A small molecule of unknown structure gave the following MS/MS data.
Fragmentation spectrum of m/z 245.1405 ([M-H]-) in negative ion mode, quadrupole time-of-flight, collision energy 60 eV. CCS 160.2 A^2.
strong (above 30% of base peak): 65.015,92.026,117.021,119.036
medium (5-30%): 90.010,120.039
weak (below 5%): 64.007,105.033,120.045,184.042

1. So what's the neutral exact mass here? 246.1481
2. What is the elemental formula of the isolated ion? C13H17N4O-
3. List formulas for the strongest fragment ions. 119.036 C5H3N4-, 117.021 C5HN4-, 92.026 C4H2N3-, 90.010 C4N3-
4. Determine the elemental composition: C13H18N4O
5. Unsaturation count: 7
6. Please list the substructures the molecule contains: alcohol, aniline nitrogen, nitrile
7. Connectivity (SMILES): CC(C)C(O)C1(CNc2cnc(C#N)cn2)CC1
8. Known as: 5-({[1-(1-hydroxy-2-methylpropyl)cyclopropyl]methyl}amino)pyrazine-2-carbonitrile
